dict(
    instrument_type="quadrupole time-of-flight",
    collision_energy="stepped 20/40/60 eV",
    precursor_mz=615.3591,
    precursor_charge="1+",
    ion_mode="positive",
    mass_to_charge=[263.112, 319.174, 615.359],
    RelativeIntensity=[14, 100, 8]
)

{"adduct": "[2M+Na]+", "neutral_mass": "296.1848", "formula": "C14H24N4O3", "smiles": "COCCC1(NC(=O)c2ncn(C(C)(C)C)n2)CCOC1", "name": "1-tert-butyl-N-[3-(2-methoxyethyl)oxolan-3-yl]-1H-1,2,4-triazole-3-carboxamide"}
